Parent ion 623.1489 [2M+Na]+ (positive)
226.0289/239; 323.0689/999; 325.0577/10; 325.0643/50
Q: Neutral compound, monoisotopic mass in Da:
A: 300.0793
Q: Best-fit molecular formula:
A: C13H12N6OS
Q: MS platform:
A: Bruker timsTOF Pro 2
Q: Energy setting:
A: 20/40/60 eV combined
Q: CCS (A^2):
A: 229.8
